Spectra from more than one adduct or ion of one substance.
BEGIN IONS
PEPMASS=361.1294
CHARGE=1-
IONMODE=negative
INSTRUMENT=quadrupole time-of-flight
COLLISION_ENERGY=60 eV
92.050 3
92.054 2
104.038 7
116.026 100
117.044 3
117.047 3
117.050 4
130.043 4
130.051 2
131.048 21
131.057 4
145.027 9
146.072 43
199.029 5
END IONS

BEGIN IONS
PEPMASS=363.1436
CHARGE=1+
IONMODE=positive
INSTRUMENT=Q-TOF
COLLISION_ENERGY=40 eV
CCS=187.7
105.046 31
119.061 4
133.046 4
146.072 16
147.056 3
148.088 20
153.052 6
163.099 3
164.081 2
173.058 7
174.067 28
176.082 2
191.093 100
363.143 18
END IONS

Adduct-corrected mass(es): 362.1367 from 361.1294 as [M-H]-; 362.1363 from 363.1436 as [M+H]+.
1. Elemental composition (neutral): C18H17F3N4O
2. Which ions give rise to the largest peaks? from the [M-H]- precursor, 146.072 C8H8N3-, 145.027 C7H4F3-, 131.048 C9H7O-, 117.044 C7H5N2-
3. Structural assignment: Cc1cc(C(=O)NC(C)c2cccc(C(F)(F)F)c2)c2cnn(C)c2n1
